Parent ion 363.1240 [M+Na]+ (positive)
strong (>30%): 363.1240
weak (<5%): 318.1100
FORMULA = C18H20N4OS
INSTRUMENT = Orbitrap ID-X
COLLISION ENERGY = NCE 20%
